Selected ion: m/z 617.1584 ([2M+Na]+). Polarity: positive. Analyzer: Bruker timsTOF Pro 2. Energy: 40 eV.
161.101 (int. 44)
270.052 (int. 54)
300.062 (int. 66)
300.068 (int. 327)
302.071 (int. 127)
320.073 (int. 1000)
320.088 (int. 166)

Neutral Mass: 297.0835
Formula: C14H16FNO3S
